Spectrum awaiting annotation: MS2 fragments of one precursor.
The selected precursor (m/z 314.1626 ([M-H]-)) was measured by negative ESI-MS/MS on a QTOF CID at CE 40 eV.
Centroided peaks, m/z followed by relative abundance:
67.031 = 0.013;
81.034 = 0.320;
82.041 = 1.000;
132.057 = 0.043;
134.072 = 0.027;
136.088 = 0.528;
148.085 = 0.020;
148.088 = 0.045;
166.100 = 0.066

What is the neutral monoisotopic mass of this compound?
315.1695
Fragment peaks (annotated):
166.100 C8H12N3O-; 148.088 C8H10N3-; 136.088 C7H10N3-; 132.057 C7H6N3-; 82.041 C3H4N3-
How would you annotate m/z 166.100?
C8H12N3O-
Which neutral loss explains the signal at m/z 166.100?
C8H8N2O
Write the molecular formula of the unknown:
C16H21N5O2
Which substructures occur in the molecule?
urea, pyridine, pyrazole
Give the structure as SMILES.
CC(NC(=O)Nc1ccnn1CC1CCOC1)c1ccccn1
Which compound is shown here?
3-{1-[(oxolan-3-yl)methyl]-1H-pyrazol-5-yl}-1-[1-(pyridin-2-yl)ethyl]urea
